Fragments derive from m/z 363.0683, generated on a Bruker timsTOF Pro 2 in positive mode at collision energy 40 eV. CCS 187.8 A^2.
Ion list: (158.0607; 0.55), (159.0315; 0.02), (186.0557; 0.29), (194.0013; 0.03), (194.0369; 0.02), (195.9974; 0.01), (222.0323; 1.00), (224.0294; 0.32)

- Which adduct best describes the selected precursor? [M+H]+
- Formula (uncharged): C16H15ClN4O2S
- Annotation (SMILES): O=C(Nc1nnc(C2CC2)s1)c1ccc(Cl)c(N2CCCC2=O)c1
